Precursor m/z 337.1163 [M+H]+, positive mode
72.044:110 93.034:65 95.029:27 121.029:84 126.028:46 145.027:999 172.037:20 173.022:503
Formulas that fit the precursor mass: C9H18Cl2N10 (-0.8 ppm), C17H15F3N2O2 (+1.4 ppm), C13H25N2O2PS2 (-1.4 ppm); 81 CHNOPSFCl formulas within 10 ppm
Molecular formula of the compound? C17H15F3N2O2
Give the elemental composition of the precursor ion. C17H16F3N2O2+
Which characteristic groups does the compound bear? amide, benzene ring, trifluoromethyl
Annotated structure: CN(C)C(=O)c1ccc(NC(=O)c2ccc(C(F)(F)F)cc2)cc1
Which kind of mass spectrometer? Bruker timsTOF Pro 2
CE: 60 eV
CCS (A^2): 184.1
